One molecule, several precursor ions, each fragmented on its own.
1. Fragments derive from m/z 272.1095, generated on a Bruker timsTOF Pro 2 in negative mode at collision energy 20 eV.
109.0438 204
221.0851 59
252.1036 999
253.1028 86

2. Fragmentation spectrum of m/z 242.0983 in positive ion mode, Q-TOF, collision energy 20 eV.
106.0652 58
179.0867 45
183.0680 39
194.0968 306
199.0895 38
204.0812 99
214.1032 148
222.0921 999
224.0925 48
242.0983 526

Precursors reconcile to 273.1168 from 272.1095 as [M-H]-; 273.1172 from 242.0983 as [M+H-CH3OH]+.
{"formula": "C16H16FNO2", "fragments": "from the [M+H-CH3OH]+ precursor, 222.0921 C15H12NO+, 214.1032 C14H13FN+, 204.0812 C15H10N+, 194.0968 C14H12N+, 106.0652 C7H8N+", "smiles": "COCc1cccc(NC(=O)Cc2ccccc2F)c1"}
